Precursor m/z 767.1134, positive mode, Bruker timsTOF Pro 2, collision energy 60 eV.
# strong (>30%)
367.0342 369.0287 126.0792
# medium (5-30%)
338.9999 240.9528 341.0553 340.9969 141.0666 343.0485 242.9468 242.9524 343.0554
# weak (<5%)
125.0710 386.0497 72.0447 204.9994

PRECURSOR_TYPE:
[2M+H]+
Neutral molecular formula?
C13H16ClF2N3O4S
Equivalents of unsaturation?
6
What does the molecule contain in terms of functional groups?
sulfonamide, urea, benzene ring, aryl chloride
Suggested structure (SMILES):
c1(S(=O)(=O)N2CCCN(C(N)=O)CC2)ccc(OC(F)F)c(Cl)c1
Best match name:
4-[3-chloro-4-(difluoromethoxy)benzenesulfonyl]-1,4-diazepane-1-carboxamide
